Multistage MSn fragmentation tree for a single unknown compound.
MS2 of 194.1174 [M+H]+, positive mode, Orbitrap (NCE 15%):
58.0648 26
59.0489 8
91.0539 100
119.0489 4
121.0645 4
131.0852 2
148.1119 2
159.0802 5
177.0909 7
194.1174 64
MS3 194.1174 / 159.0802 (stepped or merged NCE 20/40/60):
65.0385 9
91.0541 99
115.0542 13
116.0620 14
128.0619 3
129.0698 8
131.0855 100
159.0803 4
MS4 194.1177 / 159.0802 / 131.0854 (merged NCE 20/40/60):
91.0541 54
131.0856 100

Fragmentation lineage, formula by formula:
C11H16NO2+, minus H5NO gives C11H11O+, minus CO gives C10H11+
{"formula": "C11H15NO2", "smiles": "CC(C)(C(=O)O)C(N)c1ccccc1"}
